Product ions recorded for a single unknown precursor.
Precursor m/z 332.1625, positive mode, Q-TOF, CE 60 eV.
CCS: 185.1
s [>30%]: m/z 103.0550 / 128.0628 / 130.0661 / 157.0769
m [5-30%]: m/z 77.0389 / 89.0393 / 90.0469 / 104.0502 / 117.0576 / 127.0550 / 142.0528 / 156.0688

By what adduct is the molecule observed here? [M+H]+. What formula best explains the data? C18H17N7. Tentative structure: c1cnn(-c2ccc(CNc3ccc4nnc(C5CC5)n4n3)cc2)c1.
